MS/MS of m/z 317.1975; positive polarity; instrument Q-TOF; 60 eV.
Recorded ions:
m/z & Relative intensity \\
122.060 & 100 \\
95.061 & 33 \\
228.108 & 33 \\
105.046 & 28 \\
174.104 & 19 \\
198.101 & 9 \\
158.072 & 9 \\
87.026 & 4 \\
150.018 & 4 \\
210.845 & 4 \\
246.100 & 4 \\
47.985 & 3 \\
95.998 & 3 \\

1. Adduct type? [M+H]+
2. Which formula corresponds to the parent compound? C17H24N4O2
3. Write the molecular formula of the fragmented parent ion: C17H25N4O2+
4. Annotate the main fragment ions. 122.060 C7H8NO+; 105.046 C6H5N2+; 95.061 C5H7N2+
5. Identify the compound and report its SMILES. c1cn(C)c(CN(C)C(=O)c2cc(C)n(C3CCOC3)c2C)n1
